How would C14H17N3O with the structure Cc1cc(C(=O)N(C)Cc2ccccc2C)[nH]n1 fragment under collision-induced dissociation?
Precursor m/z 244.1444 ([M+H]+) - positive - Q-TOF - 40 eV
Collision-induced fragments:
77.039 (16) <C6H5+>
79.054 (15) <C6H7+>
103.055 (11) <C8H7+>
105.070 (100) <C8H9+>
109.040 (2) <C5H5N2O+>
